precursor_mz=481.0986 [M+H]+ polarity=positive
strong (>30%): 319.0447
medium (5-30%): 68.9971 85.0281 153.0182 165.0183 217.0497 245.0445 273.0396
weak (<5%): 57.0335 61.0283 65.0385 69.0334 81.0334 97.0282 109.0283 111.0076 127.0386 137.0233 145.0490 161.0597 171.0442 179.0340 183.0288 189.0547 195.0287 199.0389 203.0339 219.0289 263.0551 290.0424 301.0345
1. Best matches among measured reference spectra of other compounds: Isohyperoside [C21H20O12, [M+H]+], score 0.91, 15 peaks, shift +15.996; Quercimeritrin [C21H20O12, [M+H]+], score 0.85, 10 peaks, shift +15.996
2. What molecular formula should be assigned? C21H20O13
3. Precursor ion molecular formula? C21H21O13+
4. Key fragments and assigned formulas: 319.0447 C15H11O8+; 273.0396 C14H9O6+; 153.0182 C7H5O4+; 85.0281 C4H5O2+; 68.9971 C3HO2+
5. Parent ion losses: C6H10O5 (an anhydrohexose) to 319.0447
6. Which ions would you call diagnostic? 153.0182 = flavonoid A-ring RDA ion (1,3A+)
7. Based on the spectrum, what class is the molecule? Flavonoid glycosides
8. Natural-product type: Shikimates and Phenylpropanoids; Flavonoids; Flavonols
9. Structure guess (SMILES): O=c1c(OC2OC(CO)C(O)C(O)C2O)c(-c2cc(O)c(O)c(O)c2)oc2cc(O)cc(O)c12
10. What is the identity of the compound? myricetin-3-O-hexoside
11. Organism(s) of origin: Betula pubescens, Betula pendula, Vitis vinifera and 58 more
12. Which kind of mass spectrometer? Orbitrap ID-X, MSn scans merged into one pseudo-MS2
13. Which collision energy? NCE 15/20/40/60 merged
